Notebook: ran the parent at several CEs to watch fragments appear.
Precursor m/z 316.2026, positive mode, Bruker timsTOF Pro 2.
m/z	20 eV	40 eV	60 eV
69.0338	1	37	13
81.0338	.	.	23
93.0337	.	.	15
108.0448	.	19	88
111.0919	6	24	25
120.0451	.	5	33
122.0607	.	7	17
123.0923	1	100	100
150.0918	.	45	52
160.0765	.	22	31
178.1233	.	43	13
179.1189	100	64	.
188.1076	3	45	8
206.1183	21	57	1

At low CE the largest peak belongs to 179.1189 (C10H15N2O+); by high CE, 123.0923 (C7H11N2+) is largest.
{"adduct": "[M+H]+", "formula": "C18H25N3O2", "smiles": "CCOc1ccc(NC(=O)C(C)Cn2nc(C)c(C)c2C)cc1"}
